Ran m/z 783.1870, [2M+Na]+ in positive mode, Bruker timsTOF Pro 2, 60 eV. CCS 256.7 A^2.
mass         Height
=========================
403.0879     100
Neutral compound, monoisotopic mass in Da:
380.0984
Formula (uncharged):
C18H15F3N2O4
Index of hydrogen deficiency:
11
